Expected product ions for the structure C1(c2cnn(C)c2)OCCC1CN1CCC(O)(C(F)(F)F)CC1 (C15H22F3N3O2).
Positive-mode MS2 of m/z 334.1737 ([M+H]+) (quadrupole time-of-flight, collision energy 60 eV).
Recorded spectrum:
	182.0792,"100" C7H11F3NO+
	132.0638,"40" C6H8F2N+
	152.0699,"16"
	103.0372,"9" C5H5F2+
	115.0373,"8" C3H6F3O+
	164.0674,"7" C7H9F3N+
	95.0285,"6"
	133.0473,"5" C6H7F2O+
	184.0853,"5"
	112.0555,"5"
	71.0717,"4" C4H9N+
	115.0341,"4" C6H5F2+
	113.0587,"4"
	70.0653,"4" C4H8N+
	109.0810,"3" C5H11F2+
CCS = 166.1
